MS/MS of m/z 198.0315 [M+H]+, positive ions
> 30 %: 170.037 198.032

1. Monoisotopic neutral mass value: 197.0244
2. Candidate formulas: C8H8NO3P (+0.2 ppm), C9H8ClNO2 (-0.7 ppm), C7H4FN3O3 (+2.8 ppm), C5H6F3N3S (+3.9 ppm); 5 CHNOPSFCl formulas within 5 ppm
3. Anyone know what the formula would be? C9H8ClNO2
4. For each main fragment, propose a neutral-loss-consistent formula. 170.037 C8H9ClNO+
5. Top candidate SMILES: O=C(O)c1cc(C2CC2)c(Cl)cn1
6. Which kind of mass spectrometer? Orbitrap ID-X
7. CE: NCE 20%
